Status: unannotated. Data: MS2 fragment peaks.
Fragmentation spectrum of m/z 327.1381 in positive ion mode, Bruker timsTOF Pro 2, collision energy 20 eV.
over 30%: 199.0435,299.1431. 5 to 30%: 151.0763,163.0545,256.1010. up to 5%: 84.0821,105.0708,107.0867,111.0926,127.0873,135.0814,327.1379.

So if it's [M+H]+, the molecule itself is 327.1381 - 1.0073 = 326.1308 Da.
Of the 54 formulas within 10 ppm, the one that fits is C15H22N2O4S (+2.4 ppm, RDBE 6).
Fragment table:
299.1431 C14H23N2O3S+, loss of carbon monoxide (CO)
256.1010 C12H18NO3S+, loss of C3H5NO
199.0435 C9H11O3S+, loss of C6H12N2O
135.0814 C9H11O+, loss of C6H12N2O3S
111.0926 C6H11N2+, loss of C9H12O4S
For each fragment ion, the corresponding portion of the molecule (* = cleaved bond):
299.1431 *NCCCN(C(*)C)S(=O)(=O)c1c(C)cc(C)cc1OC
199.0435 *S(=O)(=O)c1c(C)cc(C)cc1OC
135.0814 *c1c(C)cc(C)cc1OC
Final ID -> COc1cc(C)cc(C)c1S(=O)(=O)N1CCCNC(=O)C1C | C15H22N2O4S
